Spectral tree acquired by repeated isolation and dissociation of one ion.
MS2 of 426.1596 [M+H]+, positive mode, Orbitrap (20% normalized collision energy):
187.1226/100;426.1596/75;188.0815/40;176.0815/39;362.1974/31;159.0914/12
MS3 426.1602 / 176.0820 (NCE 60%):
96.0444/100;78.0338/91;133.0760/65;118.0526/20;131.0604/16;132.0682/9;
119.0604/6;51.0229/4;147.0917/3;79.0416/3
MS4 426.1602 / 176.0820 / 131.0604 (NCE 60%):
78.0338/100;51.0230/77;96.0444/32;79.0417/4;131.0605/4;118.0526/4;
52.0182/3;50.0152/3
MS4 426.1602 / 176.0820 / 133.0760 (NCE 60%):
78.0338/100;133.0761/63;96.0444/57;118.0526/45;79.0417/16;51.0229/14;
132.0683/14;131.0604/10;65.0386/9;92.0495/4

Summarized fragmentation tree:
C21H24N5O3S+, minus C12H14N2O2S gives C9H10N3O+, minus CH3NO gives C8H7N2+
C21H24N5O3S+, minus C12H14N2O2S gives C9H10N3O+, minus CHNO gives C8H9N2+
1. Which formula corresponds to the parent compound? C21H23N5O3S
2. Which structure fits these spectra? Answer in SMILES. Cc1nc2ccccn2c1C(=O)N1CCC(N2c3ccccc3N(C)S2(=O)=O)CC1
